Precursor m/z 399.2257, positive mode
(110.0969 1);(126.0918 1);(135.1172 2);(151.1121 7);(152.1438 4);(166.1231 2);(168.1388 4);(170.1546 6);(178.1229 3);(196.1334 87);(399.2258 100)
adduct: [M+H]+
formula: C21H29F3N2O2
rdbe: 7
groups: urea, benzene ring, piperidine, trifluoromethyl
smiles: FC(F)(F)C(CNC(=O)N1CCCC(C2CCCCO2)C1)Cc1ccccc1
instrument: Bruker timsTOF Pro 2
collision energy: 20 eV
ccs: 186.9
